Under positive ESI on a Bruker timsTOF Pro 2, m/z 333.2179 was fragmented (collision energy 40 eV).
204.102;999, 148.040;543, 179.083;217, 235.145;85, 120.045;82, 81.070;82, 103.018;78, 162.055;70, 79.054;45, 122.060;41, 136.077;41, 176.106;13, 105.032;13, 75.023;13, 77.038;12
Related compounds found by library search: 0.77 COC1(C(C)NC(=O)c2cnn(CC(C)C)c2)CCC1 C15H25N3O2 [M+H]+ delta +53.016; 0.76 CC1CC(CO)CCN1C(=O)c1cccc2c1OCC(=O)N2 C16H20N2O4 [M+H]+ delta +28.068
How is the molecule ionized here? [M+H]+
Which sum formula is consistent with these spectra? C19H28N2O3
Precursor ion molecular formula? C19H29N2O3+
Enter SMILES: CN(CC1(O)CCCC1)C(=O)c1ccc(C(=O)NC(C)(C)C)cc1
